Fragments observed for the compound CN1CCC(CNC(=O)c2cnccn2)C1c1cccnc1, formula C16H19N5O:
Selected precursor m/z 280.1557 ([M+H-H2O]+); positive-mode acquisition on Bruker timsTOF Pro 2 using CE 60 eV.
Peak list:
MZ	int	assignment
77.0392	39	C6H5+
89.0396	14	C7H5+
102.0348	32	C7H4N+
103.0420	46	C7H5N+
103.0550	16	C8H7+
104.0498	44	C7H6N+
116.0505	23	C8H6N+
118.0528	16	C7H6N2+
129.0461	62
131.0615	66	C8H7N2+
142.0530	27	C9H6N2+
146.0725	11	C8H8N3+
155.0609	21	C10H7N2+
156.0577	100	C9H6N3+
169.0645	11	C10H7N3+
182.0722	18	C11H8N3+
183.0794	27	C11H9N3+
184.0869	18	C11H10N3+
CCS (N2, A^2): 167.9
